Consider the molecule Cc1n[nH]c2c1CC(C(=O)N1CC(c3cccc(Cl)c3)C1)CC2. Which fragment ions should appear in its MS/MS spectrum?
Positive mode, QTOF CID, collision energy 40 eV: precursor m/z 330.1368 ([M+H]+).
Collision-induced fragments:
low (0-5%):
77.0393 [C6H5+]; 108.0813 [C7H10N+]
mid (5-30%):
94.0656 [C6H8N+]; 125.0157 [C7H6Cl+]; 151.0313 [C9H8Cl+]; 163.0870 [C9H11N2O+]; 168.0578 [C9H11ClN+]
high (30-100%):
135.0920 [C8H11N2+]
